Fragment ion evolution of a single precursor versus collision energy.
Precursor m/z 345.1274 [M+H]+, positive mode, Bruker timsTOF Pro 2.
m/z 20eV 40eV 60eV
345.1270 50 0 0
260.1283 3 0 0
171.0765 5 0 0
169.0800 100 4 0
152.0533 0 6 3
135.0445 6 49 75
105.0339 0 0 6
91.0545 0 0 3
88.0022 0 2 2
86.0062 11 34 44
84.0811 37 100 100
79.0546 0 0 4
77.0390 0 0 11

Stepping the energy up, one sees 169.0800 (C8H13N2S+) lose its lead to 84.0811 (C5H10N+).
Formula: C18H20N2O3S
Smiles: O=C(CCc1ccc2c(c1)OCO2)N1CCCCC1c1nccs1
